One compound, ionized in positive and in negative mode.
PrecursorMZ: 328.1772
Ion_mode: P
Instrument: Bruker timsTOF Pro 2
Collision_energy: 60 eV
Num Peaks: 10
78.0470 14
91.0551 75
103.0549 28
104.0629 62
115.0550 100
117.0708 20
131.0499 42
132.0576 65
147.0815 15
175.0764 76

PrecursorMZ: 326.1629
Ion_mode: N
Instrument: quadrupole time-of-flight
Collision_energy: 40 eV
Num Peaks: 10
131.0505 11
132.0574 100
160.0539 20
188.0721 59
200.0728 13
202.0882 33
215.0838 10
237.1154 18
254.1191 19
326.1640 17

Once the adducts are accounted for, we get 327.1699 from 328.1772 as [M+H]+, 327.1702 from 326.1629 as [M-H]-.
Which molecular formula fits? C17H21N5O2. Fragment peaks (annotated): from the [M-H]- precursor, 202.0882 C12H12NO2-, 200.0728 C12H10NO2-, 188.0721 C11H10NO2-, 131.0505 C9H7O-. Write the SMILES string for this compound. COc1ccc(C(=O)N2CCCC(c3nnn[nH]3)C2)cc1C1CC1.
